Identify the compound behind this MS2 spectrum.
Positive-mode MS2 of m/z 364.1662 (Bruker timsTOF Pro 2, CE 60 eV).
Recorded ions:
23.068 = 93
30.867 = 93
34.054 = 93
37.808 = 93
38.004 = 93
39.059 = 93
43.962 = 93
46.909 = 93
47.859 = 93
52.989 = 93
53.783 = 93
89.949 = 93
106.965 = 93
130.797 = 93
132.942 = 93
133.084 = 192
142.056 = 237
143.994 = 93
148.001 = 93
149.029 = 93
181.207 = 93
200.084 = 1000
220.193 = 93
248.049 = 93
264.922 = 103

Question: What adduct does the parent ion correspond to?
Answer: [M+H]+
Question: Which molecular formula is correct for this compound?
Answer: C21H21N3O3
Question: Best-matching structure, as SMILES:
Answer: Cc1ccc2[nH]c(C(=O)NC(C)c3cccc(N4CCOC4=O)c3)cc2c1
